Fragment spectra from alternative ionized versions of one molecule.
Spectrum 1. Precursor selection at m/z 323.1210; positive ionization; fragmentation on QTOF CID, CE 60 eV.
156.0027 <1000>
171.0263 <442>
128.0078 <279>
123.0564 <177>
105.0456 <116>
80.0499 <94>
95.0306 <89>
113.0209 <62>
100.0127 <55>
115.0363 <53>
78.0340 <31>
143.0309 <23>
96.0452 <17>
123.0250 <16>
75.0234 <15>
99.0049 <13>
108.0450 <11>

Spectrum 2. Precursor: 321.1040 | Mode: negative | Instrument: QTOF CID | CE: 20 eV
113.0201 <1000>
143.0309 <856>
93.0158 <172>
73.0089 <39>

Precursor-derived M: 322.1137 from 323.1210 as [M+H]+; 322.1113 from 321.1040 as [M-H]-.
1. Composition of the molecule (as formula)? C16H16F2N2O3
2. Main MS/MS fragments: from the [M-H]- precursor, 143.0309 C7H5F2O-, 113.0201 C6H3F2-, 73.0089 C6H-
3. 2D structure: c1c(CNC(=O)c2c(F)ccc(F)c2OC)ccnc1OCC
